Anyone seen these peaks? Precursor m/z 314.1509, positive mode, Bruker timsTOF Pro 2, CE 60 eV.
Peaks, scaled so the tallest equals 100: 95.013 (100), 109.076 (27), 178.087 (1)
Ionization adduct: [M+H]+. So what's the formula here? C17H19N3O3. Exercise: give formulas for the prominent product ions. 109.076 C6H9N2+, 95.013 C5H3O2+. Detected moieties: amide, pyridine, piperidine, furan. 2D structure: Cc1cc(NC(=O)C2CCCCN2C(=O)c2ccco2)ccn1.
